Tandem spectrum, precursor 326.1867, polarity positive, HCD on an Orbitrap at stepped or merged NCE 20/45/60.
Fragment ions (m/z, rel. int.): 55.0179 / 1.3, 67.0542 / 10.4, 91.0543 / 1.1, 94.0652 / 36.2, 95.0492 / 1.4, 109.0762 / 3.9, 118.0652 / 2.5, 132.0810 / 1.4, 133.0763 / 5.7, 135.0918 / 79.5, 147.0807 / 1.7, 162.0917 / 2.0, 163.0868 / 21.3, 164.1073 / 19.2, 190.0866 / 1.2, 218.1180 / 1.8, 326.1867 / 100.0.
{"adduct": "[M+H]+", "formula": "C19H23N3O2", "smiles": "COc1ccc2c(c1)CCN(C(=O)C1CCc3nc(C)[nH]c3C1)C2"}
